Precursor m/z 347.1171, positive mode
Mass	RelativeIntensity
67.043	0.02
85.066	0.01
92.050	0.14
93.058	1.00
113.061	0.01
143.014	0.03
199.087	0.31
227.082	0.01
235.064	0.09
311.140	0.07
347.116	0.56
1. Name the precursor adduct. [M+H]+
2. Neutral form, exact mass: 346.1084
3. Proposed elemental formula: C18H19ClN2O3
4. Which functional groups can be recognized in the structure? amide; benzene ring; pyridine; aryl chloride
5. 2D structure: C(=O)(Nc1ccc(OCc2cccnc2)c(Cl)c1)C1CCCOC1
6. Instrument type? Bruker timsTOF Pro 2
7. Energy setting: stepped 20/40/60 eV
8. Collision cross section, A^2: 175.9
